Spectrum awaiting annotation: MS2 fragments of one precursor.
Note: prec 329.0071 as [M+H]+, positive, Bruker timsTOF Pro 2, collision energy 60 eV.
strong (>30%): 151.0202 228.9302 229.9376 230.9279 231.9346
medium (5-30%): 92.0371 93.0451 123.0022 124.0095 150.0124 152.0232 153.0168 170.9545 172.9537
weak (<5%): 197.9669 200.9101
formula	C11H13BrN4OS
name	2-({6-bromo-3H-imidazo[4,5-b]pyridin-2-yl}sulfanyl)-3-methylbutanamide
smiles	CC(C)C(Sc1nc2cc(Br)cnc2[nH]1)C(N)=O
